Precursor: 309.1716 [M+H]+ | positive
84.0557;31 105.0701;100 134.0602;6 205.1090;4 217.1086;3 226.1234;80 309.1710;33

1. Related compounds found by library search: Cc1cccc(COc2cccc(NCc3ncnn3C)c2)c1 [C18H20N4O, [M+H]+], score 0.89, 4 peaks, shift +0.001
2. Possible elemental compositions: C18H20N4O (+2.0 ppm), C10H21F5N4O (+2.5 ppm), C16H25N2O2P (-3.4 ppm), C14H28O5S (-4.6 ppm); 25 CHNOPSFCl formulas within 10 ppm
3. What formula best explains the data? C18H20N4O
4. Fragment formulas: 226.1234 C15H16NO+, 205.1090 C10H13N4O+, 134.0602 C8H8NO+, 105.0701 C8H9+, 84.0557 C3H6N3+
5. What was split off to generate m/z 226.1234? C3H5N3
6. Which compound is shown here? N-[(1-methyl-1H-1,2,4-triazol-5-yl)methyl]-3-[(2-methylphenyl)methoxy]aniline
7. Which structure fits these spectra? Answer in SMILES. Cc1ccccc1COc1cccc(NCc2ncnn2C)c1
8. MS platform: Bruker timsTOF Pro 2
9. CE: 20 eV
10. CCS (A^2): 167.9
